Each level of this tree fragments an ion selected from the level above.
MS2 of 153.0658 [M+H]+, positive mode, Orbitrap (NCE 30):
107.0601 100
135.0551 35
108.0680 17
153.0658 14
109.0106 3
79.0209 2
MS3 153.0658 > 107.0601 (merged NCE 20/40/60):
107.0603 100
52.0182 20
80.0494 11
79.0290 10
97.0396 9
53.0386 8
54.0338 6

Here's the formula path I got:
C7H9N2O2+ -(CH2O2)-> C6H7N2+
formula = C7H8N2O2
smiles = O=C(O)CCc1cnccn1
name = 3-(Pyrazin-2-yl)propanoic acid
